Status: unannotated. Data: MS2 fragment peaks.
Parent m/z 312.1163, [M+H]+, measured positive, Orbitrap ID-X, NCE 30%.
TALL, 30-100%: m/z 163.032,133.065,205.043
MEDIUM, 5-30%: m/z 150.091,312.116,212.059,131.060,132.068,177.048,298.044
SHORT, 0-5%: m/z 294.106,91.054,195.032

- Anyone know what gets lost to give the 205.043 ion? C7H9N
- Identify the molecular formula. C17H17N3OS
- Ring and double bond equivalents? 11
- What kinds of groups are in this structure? amide, thioether, benzene ring, imidazole
- Any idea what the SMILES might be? Cc1ccc(NC(=O)CSCc2nc3ccccc3[nH]2)cc1
